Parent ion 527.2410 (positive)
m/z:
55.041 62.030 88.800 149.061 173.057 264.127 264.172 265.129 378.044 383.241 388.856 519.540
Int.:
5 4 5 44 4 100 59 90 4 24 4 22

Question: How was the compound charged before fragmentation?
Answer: [2M+H]+
Question: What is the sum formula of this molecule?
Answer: C14H17NO4
Question: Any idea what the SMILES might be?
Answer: CCOc1cccc(C(=O)N2CCC(C(=O)O)C2)c1
Question: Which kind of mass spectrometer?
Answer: Bruker timsTOF Pro 2
Question: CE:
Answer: 20/40/60 eV combined
Question: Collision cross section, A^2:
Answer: 221.5
